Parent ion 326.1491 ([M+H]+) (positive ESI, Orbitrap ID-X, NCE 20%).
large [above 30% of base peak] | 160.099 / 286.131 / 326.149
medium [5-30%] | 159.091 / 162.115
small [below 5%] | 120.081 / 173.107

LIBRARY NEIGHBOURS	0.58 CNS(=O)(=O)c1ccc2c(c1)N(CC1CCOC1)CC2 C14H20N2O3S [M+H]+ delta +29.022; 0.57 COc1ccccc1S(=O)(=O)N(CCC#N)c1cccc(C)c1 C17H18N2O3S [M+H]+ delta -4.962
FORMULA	C18H19N3O3
RDBE	11
GROUPS	tertiary amine, aniline nitrogen, nitrile, benzene ring, piperazine
SMILES	c1ccccc1N1CCN(Cc2cc(=O)c(OCC#N)co2)CC1
